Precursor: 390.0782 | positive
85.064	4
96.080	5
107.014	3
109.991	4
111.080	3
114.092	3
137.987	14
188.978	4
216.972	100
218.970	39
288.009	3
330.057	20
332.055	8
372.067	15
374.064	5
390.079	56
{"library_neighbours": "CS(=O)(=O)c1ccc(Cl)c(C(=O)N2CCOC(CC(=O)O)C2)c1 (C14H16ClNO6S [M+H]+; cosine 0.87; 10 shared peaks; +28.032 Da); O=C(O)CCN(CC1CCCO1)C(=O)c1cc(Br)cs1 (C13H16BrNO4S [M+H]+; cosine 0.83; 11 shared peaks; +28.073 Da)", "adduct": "[M+H]+", "candidate_formulas": "C16H20ClNO6S (+2.4 ppm), C18H17ClN3O3P (+3.4 ppm), C10H12F5N7O2S (+4.1 ppm), C21H13FN3O2P (-5.2 ppm), C15H17FNO8P (+8.6 ppm); 179 CHNOPSFCl formulas within 10 ppm", "formula": "C16H20ClNO6S", "fragments": "372.067 C16H19ClNO5S+, 330.057 C14H17ClNO4S+, 216.972 C8H6ClO3S+", "smiles": "CS(=O)(=O)c1ccc(Cl)c(C(=O)N(CCC(=O)O)CC2CCCO2)c1", "name": "3-[1-(2-chloro-5-methanesulfonylphenyl)-N-[(oxolan-2-yl)methyl]formamido]propanoic acid", "instrument": "Bruker timsTOF Pro 2", "collision_energy": "20/40/60 eV combined", "ccs": "181.4"}
